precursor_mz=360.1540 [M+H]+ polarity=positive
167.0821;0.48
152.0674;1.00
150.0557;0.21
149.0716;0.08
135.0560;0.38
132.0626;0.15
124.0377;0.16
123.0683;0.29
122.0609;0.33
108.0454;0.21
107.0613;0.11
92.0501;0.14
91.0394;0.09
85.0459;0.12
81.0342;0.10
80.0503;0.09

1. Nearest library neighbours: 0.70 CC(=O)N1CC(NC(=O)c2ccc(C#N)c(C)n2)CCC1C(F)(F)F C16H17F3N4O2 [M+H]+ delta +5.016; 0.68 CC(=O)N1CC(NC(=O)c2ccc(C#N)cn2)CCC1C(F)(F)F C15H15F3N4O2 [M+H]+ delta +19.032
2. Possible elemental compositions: C16H20F3N3O3 (+2.9 ppm), C14H17F4N7 (-4.0 ppm), C21H23ClFNO (+4.2 ppm), C9H17F4N9O2 (+7.2 ppm), C16H26NO6P (-8.5 ppm); 70 CHNOPSFCl formulas within 10 ppm
3. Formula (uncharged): C16H20F3N3O3
4. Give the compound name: N-[1-acetyl-6-(trifluoromethyl)piperidin-3-yl]-2-methoxy-6-methylpyridine-4-carboxamide
5. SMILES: COc1cc(C(=O)NC2CCC(C(F)(F)F)N(C(C)=O)C2)cc(C)n1
6. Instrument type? Bruker timsTOF Pro 2
7. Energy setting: 60 eV
8. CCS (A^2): 181.4
